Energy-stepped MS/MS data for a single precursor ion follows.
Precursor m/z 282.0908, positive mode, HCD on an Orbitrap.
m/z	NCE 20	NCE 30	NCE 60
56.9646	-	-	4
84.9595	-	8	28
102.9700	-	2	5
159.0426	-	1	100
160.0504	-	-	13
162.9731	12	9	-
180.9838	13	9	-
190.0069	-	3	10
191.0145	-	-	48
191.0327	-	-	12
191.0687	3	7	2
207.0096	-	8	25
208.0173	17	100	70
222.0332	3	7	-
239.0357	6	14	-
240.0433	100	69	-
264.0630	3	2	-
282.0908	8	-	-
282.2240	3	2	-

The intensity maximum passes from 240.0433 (C9H10N3O3S+) at low energy to 159.0426 (C8H5N3O+) at high energy.
Give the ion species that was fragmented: [M+H]+
Fragment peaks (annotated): 240.0433 C9H10N3O3S+, 239.0357 C9H9N3O3S+, 208.0173 C8H6N3O2S+, 207.0096 C8H5N3O2S+, 191.0145 C8H5N3OS+, 160.0504 C8H6N3O+, 159.0426 C8H5N3O+
Deduce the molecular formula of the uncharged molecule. C12H15N3O3S
Class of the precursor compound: Benzimidazoles
Annotated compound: Ricobendazole
Deduced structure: CCC[S+]([O-])c1ccc2nc(NC(=O)OC)[nH]c2c1
